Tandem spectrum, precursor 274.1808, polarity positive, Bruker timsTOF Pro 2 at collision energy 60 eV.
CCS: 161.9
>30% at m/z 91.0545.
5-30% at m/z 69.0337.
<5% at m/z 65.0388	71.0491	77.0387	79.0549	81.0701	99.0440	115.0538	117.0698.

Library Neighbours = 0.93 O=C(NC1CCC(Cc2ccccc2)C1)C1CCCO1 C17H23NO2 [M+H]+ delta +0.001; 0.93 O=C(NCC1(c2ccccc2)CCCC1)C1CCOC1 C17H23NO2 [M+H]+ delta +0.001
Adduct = [M+H]+
Formula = C17H23NO2
Fragments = 117.0698 C9H9+; 115.0538 C9H7+; 99.0440 C5H7O2+; 91.0545 C7H7+; 71.0491 C4H7O+; 69.0337 C4H5O+; 65.0388 C5H5+
Smiles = O=C(NC1(Cc2ccccc2)CCCC1)C1CCOC1
